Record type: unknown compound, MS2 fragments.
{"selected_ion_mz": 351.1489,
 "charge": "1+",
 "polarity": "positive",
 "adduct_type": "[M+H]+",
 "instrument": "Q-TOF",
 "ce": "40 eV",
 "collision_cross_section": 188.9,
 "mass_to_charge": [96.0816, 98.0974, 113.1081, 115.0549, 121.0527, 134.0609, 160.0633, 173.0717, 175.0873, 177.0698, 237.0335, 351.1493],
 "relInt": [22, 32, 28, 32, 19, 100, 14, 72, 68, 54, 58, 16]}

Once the [M+H]+ adduct is accounted for, M = 351.1489 - 1.0073 = 350.1416 Da.
71 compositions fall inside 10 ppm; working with C16H22N4O3S (+1.0 ppm; RDBE 8).
Main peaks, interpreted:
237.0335 C10H9N2O3S+, loss of C6H14N2
175.0873 C10H11N2O+, loss of C6H12N2O2S
173.0717 C10H9N2O+, loss of C6H14N2O2S
160.0633 C9H8N2O+, loss of C7H15N2O2S
113.1081 C6H13N2+, loss of C10H10N2O3S
98.0974 C6H12N+, loss of C10H11N3O3S
96.0816 C6H10N+, loss of C10H13N3O3S
Conclusion: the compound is COc1ccccc1-n1cc(S(=O)(=O)NCC2CCCNC2)cn1, formula C16H22N4O3S.
Isomers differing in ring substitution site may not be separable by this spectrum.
